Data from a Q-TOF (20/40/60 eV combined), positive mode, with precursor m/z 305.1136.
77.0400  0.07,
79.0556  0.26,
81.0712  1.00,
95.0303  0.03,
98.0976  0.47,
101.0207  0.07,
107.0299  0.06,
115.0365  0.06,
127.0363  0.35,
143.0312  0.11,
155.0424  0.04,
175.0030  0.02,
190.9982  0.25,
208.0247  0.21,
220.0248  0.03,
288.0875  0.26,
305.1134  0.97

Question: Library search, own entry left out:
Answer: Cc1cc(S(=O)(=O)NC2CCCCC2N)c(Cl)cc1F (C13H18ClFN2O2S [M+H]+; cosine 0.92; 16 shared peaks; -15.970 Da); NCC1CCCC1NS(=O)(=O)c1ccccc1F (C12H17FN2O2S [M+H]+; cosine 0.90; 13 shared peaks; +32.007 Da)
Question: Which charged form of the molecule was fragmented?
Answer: [M+H]+
Question: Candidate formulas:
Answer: C15H22ClFOS (-0.2 ppm), C8H22ClN4O4P (-1.3 ppm), C13H18F2N2O2S (+2.0 ppm), C14H17N4O2P (-8.5 ppm); 50 CHNOPSFCl formulas within 10 ppm
Question: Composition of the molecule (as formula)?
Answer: C13H18F2N2O2S
Question: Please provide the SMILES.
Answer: Cc1cc(F)c(S(=O)(=O)NC2CCC(N)CC2)cc1F
